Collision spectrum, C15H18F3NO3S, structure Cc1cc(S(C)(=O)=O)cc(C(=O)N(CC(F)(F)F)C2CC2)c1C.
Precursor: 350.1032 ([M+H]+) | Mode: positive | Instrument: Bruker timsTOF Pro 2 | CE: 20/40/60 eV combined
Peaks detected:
| m/z | rel. int. | ion |
|---|---|---|
| 211.0432 | 100 | C10H11O3S+ |
| 121.0654 | 35 |  |
| 183.0482 | 24 |  |
| 188.9681 | 10 |  |
| 104.0624 | 8 | C8H8+ |
| 91.0547 | 8 |  |
| 77.0386 | 7 | C6H5+ |
| 103.0548 | 6 | C8H7+ |
| 213.0402 | 6 |  |
| 78.0463 | 4 |  |
| 350.1066 | 3 | C15H19F3NO3S+ |
